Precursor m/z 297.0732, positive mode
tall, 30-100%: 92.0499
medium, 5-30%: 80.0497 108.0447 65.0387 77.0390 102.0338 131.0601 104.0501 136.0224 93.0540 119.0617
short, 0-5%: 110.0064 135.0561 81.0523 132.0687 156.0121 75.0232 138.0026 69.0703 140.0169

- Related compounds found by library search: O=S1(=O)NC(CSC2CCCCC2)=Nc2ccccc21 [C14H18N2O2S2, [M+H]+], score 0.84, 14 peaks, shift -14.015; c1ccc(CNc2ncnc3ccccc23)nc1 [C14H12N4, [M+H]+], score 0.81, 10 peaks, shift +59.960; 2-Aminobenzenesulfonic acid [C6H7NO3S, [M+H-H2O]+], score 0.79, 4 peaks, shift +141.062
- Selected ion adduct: [M+H]+
- Candidate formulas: C13H13F5S (+0.4 ppm), C13H16N2O2S2 (+2.0 ppm), C10H12ClF3N4O (+2.5 ppm), C11H18FO4PS (+4.0 ppm); 58 CHNOPSFCl formulas within 10 ppm
- Provide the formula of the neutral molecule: C13H16N2O2S2
- How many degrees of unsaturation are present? 7
- SMILES: O=S1(=O)NC(CSC2CCCC2)=Nc2ccccc21
- Known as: 3-[(cyclopentylsulfanyl)methyl]-2H-1lambda6,2,4-benzothiadiazine-1,1-dione
- Which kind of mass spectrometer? Bruker timsTOF Pro 2
- Which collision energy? 60 eV
- CCS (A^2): 165.9
